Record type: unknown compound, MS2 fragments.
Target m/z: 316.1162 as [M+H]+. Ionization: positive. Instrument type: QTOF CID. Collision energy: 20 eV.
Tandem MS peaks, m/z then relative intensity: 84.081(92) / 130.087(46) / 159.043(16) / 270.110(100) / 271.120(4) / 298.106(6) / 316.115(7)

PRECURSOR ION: C15H17F3NO3+
FORMULA: C15H16F3NO3
SMILES: O=C(Cc1cccc(C(F)(F)F)c1)NC1(C(=O)O)CCCC1
